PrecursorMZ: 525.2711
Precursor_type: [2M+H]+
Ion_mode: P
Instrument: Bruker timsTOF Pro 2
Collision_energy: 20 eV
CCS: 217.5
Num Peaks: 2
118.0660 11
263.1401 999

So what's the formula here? C14H18N2O3
Inferred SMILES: O(CC)C(=O)CNC1CC(=O)N(c2ccccc2)C1
State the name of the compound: ethyl 2-[(5-oxo-1-phenylpyrrolidin-3-yl)amino]acetate
